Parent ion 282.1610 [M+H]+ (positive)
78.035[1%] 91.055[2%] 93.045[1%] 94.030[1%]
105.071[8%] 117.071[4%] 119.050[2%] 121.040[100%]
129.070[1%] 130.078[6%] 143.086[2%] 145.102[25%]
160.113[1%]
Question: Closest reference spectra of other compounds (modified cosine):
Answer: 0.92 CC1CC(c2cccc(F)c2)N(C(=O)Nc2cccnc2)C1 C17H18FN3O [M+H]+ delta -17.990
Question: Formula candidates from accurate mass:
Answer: C14H20FN3O2 (-0.8 ppm), C17H19N3O (+3.2 ppm), C7H20FN9S (-3.3 ppm), C13H25ClFNO2 (-7.3 ppm); 14 CHNOPSFCl formulas within 10 ppm
Question: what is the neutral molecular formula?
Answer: C17H19N3O
Question: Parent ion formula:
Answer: C17H20N3O+
Question: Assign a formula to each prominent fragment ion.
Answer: 145.102 C11H13+; 121.040 C6H5N2O+; 105.071 C8H9+
Question: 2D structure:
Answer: Cc1cccc(C2CCCN2C(=O)Nc2cccnc2)c1
Question: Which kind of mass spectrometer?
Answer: Bruker timsTOF Pro 2
Question: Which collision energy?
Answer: 40 eV
Question: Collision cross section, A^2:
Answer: 170.2
